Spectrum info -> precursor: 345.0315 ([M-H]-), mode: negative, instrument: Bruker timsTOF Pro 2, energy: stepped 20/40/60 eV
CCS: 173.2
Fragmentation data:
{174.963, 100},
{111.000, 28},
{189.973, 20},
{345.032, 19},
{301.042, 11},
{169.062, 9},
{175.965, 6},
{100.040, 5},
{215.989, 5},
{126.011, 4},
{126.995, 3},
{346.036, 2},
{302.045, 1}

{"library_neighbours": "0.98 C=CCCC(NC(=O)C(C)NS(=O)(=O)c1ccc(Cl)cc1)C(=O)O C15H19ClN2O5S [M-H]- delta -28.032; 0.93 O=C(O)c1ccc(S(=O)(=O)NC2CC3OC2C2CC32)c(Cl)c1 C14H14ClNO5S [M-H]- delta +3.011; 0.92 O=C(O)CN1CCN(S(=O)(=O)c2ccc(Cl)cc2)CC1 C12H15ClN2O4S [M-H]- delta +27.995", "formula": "C13H15ClN2O5S", "fragments": "189.973 C6H5ClNO2S-; 174.963 C6H4ClO2S-; 111.000 C6H4Cl-", "smiles": "CC(NS(=O)(=O)c1ccc(Cl)cc1)C(=O)NC1(C(=O)O)CC1"}
